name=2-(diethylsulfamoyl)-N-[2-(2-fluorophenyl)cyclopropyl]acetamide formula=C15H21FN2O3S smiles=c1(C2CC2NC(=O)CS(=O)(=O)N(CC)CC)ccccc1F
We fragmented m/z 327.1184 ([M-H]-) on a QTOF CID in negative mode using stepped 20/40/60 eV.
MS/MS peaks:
63.962 (11%)
78.986 (87%)
94.029 (5%)
95.030 (6%)
107.004 (6%)
122.028 (59%)
136.044 (24%)
136.050 (8%)
150.059 (100%)
158.061 (4%)
170.062 (3%)
176.049 (6%)
176.052 (4%)
206.063 (38%)
254.029 (24%)
327.120 (13%)
Ion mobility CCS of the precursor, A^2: 177.0
